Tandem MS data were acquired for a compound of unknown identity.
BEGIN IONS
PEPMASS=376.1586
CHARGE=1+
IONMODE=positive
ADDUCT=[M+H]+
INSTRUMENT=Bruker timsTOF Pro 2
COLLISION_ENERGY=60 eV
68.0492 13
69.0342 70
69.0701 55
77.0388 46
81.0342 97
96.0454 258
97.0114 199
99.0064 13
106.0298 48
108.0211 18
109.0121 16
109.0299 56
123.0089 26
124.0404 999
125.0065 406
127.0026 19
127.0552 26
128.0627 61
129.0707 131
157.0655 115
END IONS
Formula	C20H25NO4S
Smiles	O=C(NC1CCCCCCC1)c1occc1CS(=O)(=O)c1ccccc1
